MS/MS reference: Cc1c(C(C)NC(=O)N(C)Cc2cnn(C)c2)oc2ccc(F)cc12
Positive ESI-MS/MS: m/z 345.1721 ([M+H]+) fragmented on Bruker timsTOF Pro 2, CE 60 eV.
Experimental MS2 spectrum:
83.061 <15> 95.061 <88> 101.039 <5> 109.045 <100> 124.087 <8> 127.055 <6> 128.062 <9> 129.070 <15> 133.045 <22> 134.053 <25> 147.061 <9> 149.040 <68> 149.076 <18> 159.061 <9> 162.048 <43> 177.071 <32>
CCS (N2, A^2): 174.1
